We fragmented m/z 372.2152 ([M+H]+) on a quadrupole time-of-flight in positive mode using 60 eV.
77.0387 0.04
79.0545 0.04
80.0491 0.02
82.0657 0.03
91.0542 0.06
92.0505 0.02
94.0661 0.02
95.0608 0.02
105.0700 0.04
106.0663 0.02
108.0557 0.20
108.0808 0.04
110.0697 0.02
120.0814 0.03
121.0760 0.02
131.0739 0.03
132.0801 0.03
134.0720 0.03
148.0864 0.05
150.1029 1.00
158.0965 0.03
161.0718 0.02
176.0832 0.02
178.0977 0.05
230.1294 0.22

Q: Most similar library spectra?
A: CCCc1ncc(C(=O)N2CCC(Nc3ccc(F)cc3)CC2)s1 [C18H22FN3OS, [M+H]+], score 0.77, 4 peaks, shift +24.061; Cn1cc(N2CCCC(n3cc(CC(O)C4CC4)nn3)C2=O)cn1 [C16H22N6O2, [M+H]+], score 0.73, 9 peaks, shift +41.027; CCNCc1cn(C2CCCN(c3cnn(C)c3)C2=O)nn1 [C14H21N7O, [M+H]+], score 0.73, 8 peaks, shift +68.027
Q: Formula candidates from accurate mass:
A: C15H34FN3O2S2 (+0.7 ppm), C23H30FNS (-1.0 ppm), C18H25N7O2 (+2.6 ppm), C19H30FNO5 (-7.8 ppm), C20H34ClNOS (+8.0 ppm); 45 CHNOPSFCl formulas within 10 ppm
Q: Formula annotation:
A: C18H25N7O2
Q: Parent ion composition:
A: C18H26N7O2+
Q: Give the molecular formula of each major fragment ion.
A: 230.1294 C13H16N3O+; 150.1029 C8H12N3+; 108.0557 C5H6N3+
Q: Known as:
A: 3-[1'-(1-methyl-1H-pyrazol-4-yl)-2'-oxo-[1,3'-bipiperidin]-3-yl]-1H-pyrazole-5-carboxamide
Q: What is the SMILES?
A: Cn1cc(N2CCCC(N3CCCC(c4cc(C(N)=O)[nH]n4)C3)C2=O)cn1
